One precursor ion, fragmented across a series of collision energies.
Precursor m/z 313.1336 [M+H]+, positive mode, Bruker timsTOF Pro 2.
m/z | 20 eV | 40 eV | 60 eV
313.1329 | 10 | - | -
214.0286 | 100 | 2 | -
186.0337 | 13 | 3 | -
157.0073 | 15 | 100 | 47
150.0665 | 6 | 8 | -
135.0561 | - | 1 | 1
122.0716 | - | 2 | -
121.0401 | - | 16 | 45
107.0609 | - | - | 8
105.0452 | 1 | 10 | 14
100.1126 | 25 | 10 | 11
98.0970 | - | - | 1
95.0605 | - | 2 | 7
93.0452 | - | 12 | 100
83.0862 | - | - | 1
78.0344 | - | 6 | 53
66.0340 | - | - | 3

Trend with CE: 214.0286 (C7H8N3O3S+) dominant early, 93.0452 (C5H5N2+) dominant late.
FORMULA	C13H20N4O3S
SMILES	CC1CCCN(S(=O)(=O)NCC(=O)Nc2ccccn2)C1
